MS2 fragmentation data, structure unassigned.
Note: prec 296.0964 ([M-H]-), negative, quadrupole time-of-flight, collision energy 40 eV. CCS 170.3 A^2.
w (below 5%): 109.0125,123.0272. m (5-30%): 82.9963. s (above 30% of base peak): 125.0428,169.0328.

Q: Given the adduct [M-H]-, what is the neutral mass? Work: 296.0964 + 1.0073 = 297.1037 Da.
Elemental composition C14H19NO4S (+0.7 ppm, RDBE 6), picked from 33 formulas within 10 ppm.
Proposed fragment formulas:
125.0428 C7H9S-, loss of C7H9NO4
82.9963 C4H3S-, loss of C10H15NO4
Structural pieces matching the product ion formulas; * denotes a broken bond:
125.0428 *C(C)Cc1cccs1
82.9963 *c1cccs1
Structure: CC(Cc1cccs1)C(=O)N1CCOC(CC(=O)O)C1 (C14H19NO4S).
